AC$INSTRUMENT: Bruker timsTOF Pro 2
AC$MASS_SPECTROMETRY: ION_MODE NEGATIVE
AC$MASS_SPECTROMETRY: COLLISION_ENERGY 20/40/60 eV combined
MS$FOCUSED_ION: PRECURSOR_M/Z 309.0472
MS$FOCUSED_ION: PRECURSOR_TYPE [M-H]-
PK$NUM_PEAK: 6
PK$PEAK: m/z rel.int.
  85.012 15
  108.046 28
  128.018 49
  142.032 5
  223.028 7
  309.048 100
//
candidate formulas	C14H15ClN2O2S (+0.6 ppm), C7H15ClN8S2 (-1.6 ppm), C10H5F3N8O (+2.0 ppm), C8H16F2O8S (+3.5 ppm), C11H13ClF6O (-4.6 ppm); 80 CHNOPSFCl formulas within 10 ppm
formula	C14H15ClN2O2S
smiles	Cc1sc(=O)n(CC(=O)NCc2cccc(Cl)c2)c1C
